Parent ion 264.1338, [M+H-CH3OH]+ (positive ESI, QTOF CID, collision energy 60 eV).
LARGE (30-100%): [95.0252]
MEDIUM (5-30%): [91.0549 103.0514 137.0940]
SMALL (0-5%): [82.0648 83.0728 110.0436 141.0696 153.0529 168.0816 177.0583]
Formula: C14H21N3O4
Smiles: CCCn1cc(C(=O)N2CCCC2(COC)C(=O)O)cn1
